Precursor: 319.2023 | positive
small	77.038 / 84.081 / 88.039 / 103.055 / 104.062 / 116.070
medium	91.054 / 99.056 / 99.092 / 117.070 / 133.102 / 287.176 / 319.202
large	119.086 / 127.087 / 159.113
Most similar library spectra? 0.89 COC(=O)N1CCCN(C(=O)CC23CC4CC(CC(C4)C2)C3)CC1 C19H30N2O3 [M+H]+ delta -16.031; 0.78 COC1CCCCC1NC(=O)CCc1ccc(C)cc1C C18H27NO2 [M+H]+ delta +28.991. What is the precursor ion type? [M+H]+. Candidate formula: C18H26N2O3. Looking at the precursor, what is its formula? C18H27N2O3+. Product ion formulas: 159.113 C7H15N2O2+, 127.087 C6H11N2O+, 119.086 C9H11+. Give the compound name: methyl 4-[3-(2,4-dimethylphenyl)propanoyl]-1,4-diazepane-1-carboxylate. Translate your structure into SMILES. COC(=O)N1CCCN(C(=O)CCc2ccc(C)cc2C)CC1. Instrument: Bruker timsTOF Pro 2. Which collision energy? stepped 20/40/60 eV. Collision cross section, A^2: 173.6.
